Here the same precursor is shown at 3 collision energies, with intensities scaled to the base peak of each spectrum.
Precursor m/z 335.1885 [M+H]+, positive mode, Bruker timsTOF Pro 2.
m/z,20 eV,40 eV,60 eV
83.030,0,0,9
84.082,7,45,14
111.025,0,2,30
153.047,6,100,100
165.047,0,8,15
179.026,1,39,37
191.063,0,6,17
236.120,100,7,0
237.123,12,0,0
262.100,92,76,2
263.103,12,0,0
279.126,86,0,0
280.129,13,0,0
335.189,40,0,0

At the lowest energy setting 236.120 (C12H15FN3O+) is the base peak; at the highest, 153.047 (C7H6FN2O+) is.
Which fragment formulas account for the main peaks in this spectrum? 279.126 C13H16FN4O2+; 262.100 C13H13FN3O2+; 236.120 C12H15FN3O+; 191.063 C10H8FN2O+; 165.047 C8H6FN2O+; 153.047 C7H6FN2O+; 84.082 C5H10N+
Molecular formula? C17H23FN4O2
Identify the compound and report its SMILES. CC(C)(C)NC(=O)N1CCC(Nc2nc3cc(F)ccc3o2)CC1
